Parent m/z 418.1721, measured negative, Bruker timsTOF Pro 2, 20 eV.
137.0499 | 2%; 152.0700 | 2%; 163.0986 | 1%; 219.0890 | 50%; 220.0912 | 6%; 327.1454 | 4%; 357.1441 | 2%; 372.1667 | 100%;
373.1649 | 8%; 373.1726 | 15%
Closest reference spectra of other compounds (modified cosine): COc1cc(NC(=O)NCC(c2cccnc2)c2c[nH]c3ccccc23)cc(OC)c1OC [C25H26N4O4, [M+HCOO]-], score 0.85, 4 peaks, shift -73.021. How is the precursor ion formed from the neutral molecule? [M+HCOO]-. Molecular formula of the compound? C18H23N5O4. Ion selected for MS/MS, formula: C19H24N5O6-. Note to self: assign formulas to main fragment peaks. 372.1667 C18H22N5O4-; 327.1454 C17H19N4O3-; 219.0890 C10H11N4O2-. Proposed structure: COc1ccc(NC(=O)NC2CCN(c3cc(C)nn3C)C2=O)cc1OC. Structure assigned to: 1-(3,4-dimethoxyphenyl)-3-[1-(1,3-dimethyl-1H-pyrazol-5-yl)-2-oxopyrrolidin-3-yl]urea.
